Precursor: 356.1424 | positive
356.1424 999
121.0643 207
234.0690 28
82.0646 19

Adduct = [M+H]+
Formula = C19H21N3O2S
Fragments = 121.0643 C8H9O+
Smiles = N1(Cc2cccc(OC)c2)CCC(c2nnc(-c3ccsc3)o2)CC1
Instrument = Orbitrap ID-X
Collision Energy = 20% (normalized)
